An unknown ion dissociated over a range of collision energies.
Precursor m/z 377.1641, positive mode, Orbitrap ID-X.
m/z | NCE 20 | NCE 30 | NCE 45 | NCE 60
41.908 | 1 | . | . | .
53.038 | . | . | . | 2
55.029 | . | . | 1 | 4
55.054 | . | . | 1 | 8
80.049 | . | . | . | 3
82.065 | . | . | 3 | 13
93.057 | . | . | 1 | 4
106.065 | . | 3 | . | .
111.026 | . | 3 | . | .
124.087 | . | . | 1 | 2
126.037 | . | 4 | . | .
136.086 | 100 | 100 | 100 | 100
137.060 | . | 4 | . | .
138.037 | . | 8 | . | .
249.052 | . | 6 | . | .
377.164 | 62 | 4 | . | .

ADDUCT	[M+H]+
FRAGMENTS	136.086 C7H10N3+
FORMULA	C16H18F2N8O
SMILES	O=C(Nc1cnn(Cc2nnc3n2CCCC3)c1)c1ccnn1CC(F)F
